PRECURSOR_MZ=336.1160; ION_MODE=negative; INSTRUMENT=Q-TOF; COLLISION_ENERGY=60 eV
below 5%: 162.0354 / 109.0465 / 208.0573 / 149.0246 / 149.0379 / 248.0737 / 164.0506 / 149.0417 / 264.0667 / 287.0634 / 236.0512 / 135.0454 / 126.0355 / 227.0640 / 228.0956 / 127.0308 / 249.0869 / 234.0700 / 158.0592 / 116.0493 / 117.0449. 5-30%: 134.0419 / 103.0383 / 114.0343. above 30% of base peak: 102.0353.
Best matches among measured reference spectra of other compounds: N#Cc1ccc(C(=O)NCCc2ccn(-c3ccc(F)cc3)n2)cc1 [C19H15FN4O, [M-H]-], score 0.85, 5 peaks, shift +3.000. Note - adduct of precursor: [M-H]-. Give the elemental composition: C19H16FN3O2. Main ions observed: 134.0419 C8H5FN-; 114.0343 C8H4N-; 109.0465 C7H6F-; 102.0353 C7H4N-. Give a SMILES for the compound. Cc1cc(F)ccc1C1C(=O)NCCN1C(=O)c1cccc(C#N)c1.
